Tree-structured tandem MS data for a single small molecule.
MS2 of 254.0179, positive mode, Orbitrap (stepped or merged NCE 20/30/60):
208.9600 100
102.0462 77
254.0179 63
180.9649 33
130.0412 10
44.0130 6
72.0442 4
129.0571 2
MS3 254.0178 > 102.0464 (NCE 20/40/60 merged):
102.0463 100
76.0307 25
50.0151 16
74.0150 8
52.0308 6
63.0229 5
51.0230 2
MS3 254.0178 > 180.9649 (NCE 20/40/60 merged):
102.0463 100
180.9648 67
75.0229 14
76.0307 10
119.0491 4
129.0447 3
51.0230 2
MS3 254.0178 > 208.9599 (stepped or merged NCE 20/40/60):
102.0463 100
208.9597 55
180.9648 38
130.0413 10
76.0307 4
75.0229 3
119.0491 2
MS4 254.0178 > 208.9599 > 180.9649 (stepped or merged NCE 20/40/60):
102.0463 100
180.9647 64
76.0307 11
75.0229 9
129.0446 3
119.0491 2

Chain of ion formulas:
C11H13BrNO+ -(C3H7BrNO)-> C8H6+
C11H13BrNO+ -(C3H7NO)-> C8H6Br+
C11H13BrNO+ -(C2H7N)-> C9H6BrO+ -(CO)-> C8H6Br+
Which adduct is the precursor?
[M+H]+
Formula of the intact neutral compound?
C11H12BrNO
What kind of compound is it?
Cinnamic acid amides
Title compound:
Cinromide
Q: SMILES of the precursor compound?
CCNC(=O)C=Cc1cccc(Br)c1
